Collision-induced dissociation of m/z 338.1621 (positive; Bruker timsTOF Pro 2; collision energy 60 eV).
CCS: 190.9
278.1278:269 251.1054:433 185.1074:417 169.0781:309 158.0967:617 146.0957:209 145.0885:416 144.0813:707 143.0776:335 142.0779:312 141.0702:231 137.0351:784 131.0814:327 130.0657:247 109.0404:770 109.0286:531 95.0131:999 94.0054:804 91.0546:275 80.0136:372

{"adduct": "[M+H]+", "neutral_mass": "337.1539", "formula": "C18H19N5O2", "fragments": "185.1074 C12H13N2+; 137.0351 C6H5N2O2+; 109.0404 C5H5N2O+", "groups": "amide, benzene ring, pyrazole", "name": "1-methyl-6-oxo-N-[3-(2,4,5-trimethylphenyl)-1H-pyrazol-5-yl]-1,6-dihydropyridazine-3-carboxamide", "smiles": "Cc1cc(C)c(-c2cc(NC(=O)c3ccc(=O)n(C)n3)[nH]n2)cc1C"}
